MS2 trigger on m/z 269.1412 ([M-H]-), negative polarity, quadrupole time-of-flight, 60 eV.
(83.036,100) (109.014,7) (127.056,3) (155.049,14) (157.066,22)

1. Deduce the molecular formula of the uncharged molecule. C15H18N4O
2. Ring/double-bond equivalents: 9
3. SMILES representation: CCn1cnnc1NC(=O)Cc1ccc2c(c1)CCC2
